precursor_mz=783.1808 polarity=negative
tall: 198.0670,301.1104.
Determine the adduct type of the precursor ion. [2M-H]-. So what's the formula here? C20H16N4O3S. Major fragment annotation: 301.1104 C18H13N4O-. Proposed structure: CC(SCC(=O)O)c1nc2ccccc2c2nc(=O)c(-c3ccccc3)nn12. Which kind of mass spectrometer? Bruker timsTOF Pro 2. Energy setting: 60 eV. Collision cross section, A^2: 257.9.
